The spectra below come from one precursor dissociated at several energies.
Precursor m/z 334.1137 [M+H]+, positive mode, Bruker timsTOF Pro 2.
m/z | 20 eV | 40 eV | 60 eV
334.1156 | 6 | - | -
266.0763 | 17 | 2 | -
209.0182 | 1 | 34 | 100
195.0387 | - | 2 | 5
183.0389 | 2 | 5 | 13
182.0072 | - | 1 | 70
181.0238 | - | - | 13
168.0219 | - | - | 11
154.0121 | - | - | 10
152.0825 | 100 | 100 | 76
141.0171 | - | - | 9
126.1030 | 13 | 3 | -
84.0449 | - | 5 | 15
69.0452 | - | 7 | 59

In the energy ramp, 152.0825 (C7H10N3O+) starts as the base peak and 209.0182 (C9H6FN2OS+) ends as it.
What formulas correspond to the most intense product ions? 266.0763 C12H13FN3OS+, 209.0182 C9H6FN2OS+, 183.0389 C8H8FN2S+, 181.0238 C8H6FN2S+, 152.0825 C7H10N3O+, 126.1030 C6H12N3+, 84.0449 C4H6NO+, 69.0452 C3H5N2+. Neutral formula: C15H16FN5OS. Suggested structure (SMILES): Cc1cc2sc(NC(=O)NCCCn3ccnc3)nc2cc1F.
